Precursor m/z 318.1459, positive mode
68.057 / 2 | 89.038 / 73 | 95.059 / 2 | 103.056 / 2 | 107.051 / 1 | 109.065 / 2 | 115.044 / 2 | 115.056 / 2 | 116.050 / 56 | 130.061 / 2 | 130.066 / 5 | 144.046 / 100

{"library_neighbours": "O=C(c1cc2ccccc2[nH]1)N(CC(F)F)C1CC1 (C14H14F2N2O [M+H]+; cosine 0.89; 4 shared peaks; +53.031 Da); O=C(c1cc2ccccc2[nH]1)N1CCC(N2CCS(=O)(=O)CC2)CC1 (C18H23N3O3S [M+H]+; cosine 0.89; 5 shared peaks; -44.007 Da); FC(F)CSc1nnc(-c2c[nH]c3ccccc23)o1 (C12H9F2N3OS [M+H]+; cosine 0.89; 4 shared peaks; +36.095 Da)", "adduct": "[M+H]+", "neutral_mass": "317.1376", "candidate_formulas": "C9H16F5N7 (-0.4 ppm), C16H19N3O4 (+3.4 ppm), C16H19F4NO (-5.2 ppm), C17H20FN3S (+7.7 ppm); 41 CHNOPSFCl formulas within 10 ppm", "formula": "C16H19N3O4", "fragments": "144.046 C9H6NO+; 116.050 C8H6N+", "smiles": "c12ccccc1[nH]c(C(=O)NCC(=O)N(CC(=O)O)C(C)C)c2", "instrument": "Bruker timsTOF Pro 2", "collision_energy": "60 eV", "ccs": "177.3"}
